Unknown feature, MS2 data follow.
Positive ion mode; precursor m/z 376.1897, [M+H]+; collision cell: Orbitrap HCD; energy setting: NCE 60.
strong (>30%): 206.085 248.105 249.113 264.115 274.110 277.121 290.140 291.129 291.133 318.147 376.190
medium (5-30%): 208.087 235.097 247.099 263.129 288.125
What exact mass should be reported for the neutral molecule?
375.1808
Which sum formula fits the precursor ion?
C20H22N7O+
Propose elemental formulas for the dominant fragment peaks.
318.147 C17H16N7+; 288.125 C17H14N5+; 277.121 C15H13N6+; 274.110 C16H12N5+; 247.099 C15H11N4+; 208.087 C13H10N3+
Which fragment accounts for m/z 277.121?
C15H13N6+
What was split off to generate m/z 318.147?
C3H6O
What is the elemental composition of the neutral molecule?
C20H21N7O
Unsaturation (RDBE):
14
What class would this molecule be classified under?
Diazanaphthalenes / Naphthyridines
What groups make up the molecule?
aniline nitrogen, pyridine, morpholine, pyrazole
Write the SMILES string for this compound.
C1(C)COCCN1c1cc(-c2ccnn2C)c2ccnc(-c3ccn[nH]3)c2n1
